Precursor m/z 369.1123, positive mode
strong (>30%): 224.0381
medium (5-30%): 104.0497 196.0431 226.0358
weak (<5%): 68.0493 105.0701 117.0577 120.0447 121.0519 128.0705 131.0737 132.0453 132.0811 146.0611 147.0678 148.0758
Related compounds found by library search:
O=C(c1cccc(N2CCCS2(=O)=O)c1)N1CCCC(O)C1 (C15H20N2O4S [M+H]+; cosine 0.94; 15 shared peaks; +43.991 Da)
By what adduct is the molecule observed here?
[M+H]+
What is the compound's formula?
C16H20N2O6S
Annotated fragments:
224.0381 C10H10NO3S+; 196.0431 C9H10NO2S+; 132.0811 C9H10N+; 117.0577 C8H7N+; 104.0497 C7H6N+
Identify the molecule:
methyl (2S,4S)-1-[3-(1,1-dioxo-1lambda6,2-thiazolidin-2-yl)benzoyl]-4-hydroxypyrrolidine-2-carboxylate
Annotated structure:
C1CCS(=O)(=O)N1c1cccc(C(=O)N2CC(O)CC2C(=O)OC)c1
Instrument:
Bruker timsTOF Pro 2
Energy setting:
40 eV
CCS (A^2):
177.7
